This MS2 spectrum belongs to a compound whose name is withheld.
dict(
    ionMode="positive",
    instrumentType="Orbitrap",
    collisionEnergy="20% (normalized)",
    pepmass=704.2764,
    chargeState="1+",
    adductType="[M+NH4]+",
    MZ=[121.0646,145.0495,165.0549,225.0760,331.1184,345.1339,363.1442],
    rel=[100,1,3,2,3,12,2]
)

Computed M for [M+NH4]+: 704.2764 - 18.0338 = 686.2426
Only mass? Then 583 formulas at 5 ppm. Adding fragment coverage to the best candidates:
C26H39N8O12P +0.1 ppm, 100%
C38H40Cl2N4O4 -0.1 ppm, 100%
C33H36F6N2O7 -0.1 ppm, 100%
C31H42O17 +0.5 ppm, 100%
Candidate C31H42O17 preferred (+0.5 ppm, RDBE 11); candidates such as C26H39N8O12P achieve the same coverage only with more heteroatom kinds.
Sub-formulas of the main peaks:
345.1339 C19H21O6+, loss of C12H25NO11
165.0549 C9H9O3+, loss of C22H37NO14
121.0646 C8H9O+, loss of C23H37NO16
Which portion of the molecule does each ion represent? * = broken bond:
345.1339 *C1OC=C(C(=O)OC)C(CC(=O)OCCc2ccc(O)cc2)C1=CC
165.0549 *C(=O)OCCc1ccc(O)cc1
121.0646 *CCc1ccc(O)cc1
Everything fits Excelside b, C31H42O17, SMILES CC=C1C(OC2OC(COC3OC(CO)C(O)C(O)C3O)C(O)C(O)C2O)OC=C(C(=O)OC)C1CC(=O)OCCc1ccc(O)cc1.
A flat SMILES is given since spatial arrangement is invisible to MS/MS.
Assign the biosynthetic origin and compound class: Terpenoids; Monoterpenoids
